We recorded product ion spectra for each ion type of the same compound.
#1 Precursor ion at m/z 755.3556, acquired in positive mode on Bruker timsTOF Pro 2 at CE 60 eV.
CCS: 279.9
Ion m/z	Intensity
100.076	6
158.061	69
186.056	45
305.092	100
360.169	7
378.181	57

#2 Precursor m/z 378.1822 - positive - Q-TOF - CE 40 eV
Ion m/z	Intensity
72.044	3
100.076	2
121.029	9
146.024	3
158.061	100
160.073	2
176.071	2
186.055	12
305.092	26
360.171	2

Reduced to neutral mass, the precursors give 377.1742 from 755.3556 as [2M+H]+; 377.1749 from 378.1822 as [M+H]+.
1. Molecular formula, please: C22H23N3O3
2. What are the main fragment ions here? from the [M+H]+ precursor, 305.092 C18H13N2O3+; 186.055 C11H8NO2+; 158.061 C10H8NO+
3. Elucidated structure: COc1ccc2nc(C(=O)Nc3ccc(C(=O)N(CC)CC)cc3)ccc2c1
